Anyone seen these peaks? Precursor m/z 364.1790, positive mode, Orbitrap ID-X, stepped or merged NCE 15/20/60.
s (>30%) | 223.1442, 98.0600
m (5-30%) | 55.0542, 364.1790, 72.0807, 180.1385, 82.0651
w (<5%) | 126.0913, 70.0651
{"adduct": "[M+H]+", "candidate_formulas": "C19H26ClN3O2 (+1.0 ppm), C9H24ClF2N9O2 (+2.1 ppm), C17H31ClNO3P (-3.5 ppm), C15H19F2N9 (-3.9 ppm); 27 CHNOPSFCl formulas within 5 ppm", "formula": "C19H26ClN3O2", "rdbe": "8", "smiles": "c1cc(Cl)cc(NC(=O)N2CCC(CC(=O)N3CCCC3)CC2)c1C", "name": "N-(5-CHLORO-2-METHYLPHENYL)-4-[2-OXO-2-(PYRROLIDIN-1-YL)ETHYL]PIPERIDINE-1-CARBOXAMIDE"}
